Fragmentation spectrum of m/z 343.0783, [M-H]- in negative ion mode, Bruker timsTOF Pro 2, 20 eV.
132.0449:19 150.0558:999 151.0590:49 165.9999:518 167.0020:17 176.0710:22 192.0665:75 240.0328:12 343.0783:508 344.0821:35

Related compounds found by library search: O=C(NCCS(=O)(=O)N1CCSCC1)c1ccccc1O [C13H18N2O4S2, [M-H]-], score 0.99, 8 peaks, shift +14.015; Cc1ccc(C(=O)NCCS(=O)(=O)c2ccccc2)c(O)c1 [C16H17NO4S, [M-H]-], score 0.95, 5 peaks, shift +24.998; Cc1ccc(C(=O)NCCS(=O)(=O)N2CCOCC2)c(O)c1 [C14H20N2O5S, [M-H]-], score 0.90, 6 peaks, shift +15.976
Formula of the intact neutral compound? C14H20N2O4S2
Predicted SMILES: Cc1ccc(C(=O)NCCS(=O)(=O)N2CCSCC2)c(O)c1
